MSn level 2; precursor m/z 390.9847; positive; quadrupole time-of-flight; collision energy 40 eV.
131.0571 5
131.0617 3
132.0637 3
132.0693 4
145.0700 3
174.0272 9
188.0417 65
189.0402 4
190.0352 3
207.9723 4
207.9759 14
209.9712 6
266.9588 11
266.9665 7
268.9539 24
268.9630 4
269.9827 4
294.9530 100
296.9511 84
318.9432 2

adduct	[M+Na]+
neutral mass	367.9943
formula	C13H13BrN4O2S
fragments	294.9530 C11H8BrN2OS+, 266.9588 C10H8BrN2S+
smiles	CNC(=O)NC(=O)CSc1nccn1-c1ccc(Br)cc1
